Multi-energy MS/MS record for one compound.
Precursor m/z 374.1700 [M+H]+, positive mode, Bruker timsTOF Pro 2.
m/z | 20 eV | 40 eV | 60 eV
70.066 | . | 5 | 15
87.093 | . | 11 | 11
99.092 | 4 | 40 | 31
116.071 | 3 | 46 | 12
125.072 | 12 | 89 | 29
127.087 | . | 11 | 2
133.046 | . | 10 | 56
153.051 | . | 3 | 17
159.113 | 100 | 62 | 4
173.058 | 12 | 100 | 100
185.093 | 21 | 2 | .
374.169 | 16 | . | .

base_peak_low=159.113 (C7H15N2O2+); base_peak_high=173.058 (C9H8F3+)
Fragments	185.093 C8H13N2O3+; 173.058 C9H8F3+; 159.113 C7H15N2O2+; 153.051 C9H7F2+; 127.087 C6H11N2O+; 116.071 C5H10NO2+; 99.092 C5H11N2+; 87.093 C4H11N2+
Formula	C17H22F3N3O3
Smiles	COCC(=O)N1CCN(C(=O)NCc2ccc(C(F)(F)F)cc2C)CC1
